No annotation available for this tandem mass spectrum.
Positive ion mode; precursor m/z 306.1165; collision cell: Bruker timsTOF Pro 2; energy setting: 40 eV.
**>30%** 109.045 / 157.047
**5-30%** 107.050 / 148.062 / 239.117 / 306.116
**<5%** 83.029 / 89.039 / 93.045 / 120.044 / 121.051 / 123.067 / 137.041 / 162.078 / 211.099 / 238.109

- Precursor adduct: [M+H]+
- What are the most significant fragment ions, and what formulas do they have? 157.047 C8H7F2O+, 109.045 C7H6F+, 107.050 C7H7O+
- Molecular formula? C14H13F2N5O
- Number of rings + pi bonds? 10
- Please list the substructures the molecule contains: benzene ring, pyrazole, pyrimidine
- Assigned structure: FC(F)Oc1cccc(CN(C)c2ncnc3[nH]ncc23)c1
- Give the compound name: N-{[3-(difluoromethoxy)phenyl]methyl}-N-methyl-1H-pyrazolo[3,4-d]pyrimidin-4-amine
